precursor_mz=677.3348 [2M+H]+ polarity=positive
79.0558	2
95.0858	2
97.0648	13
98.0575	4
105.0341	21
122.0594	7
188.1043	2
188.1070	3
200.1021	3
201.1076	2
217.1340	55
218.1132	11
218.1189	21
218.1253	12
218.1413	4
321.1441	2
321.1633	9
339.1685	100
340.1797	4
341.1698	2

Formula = C20H22N2O3
Smiles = O=C(NCC1(NC(=O)c2ccccc2)CCOCC1)c1ccccc1
Instrument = Bruker timsTOF Pro 2
Collision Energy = stepped 20/40/60 eV
